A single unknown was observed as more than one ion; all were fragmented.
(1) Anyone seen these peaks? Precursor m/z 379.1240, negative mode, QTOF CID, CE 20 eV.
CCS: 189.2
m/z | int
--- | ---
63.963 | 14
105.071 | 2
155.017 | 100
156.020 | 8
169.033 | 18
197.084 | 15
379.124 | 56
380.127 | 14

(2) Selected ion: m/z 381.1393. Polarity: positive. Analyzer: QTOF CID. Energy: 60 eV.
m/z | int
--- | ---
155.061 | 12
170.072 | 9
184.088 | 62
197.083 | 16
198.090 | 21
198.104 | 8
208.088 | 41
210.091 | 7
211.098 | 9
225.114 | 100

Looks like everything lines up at 380.1313 from 379.1240 as [M-H]-, 380.1320 from 381.1393 as [M+H]+ neutral.
Molecular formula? C20H20N4O2S
Peak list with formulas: from the [M-H]- precursor, 197.084 C11H9N4-, 169.033 C8H9O2S-, 155.017 C7H7O2S-, 63.963 O2S-
Top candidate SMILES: Cc1cc2nc(NCCS(=O)(=O)Cc3ccccc3)c3ccccc3n2n1
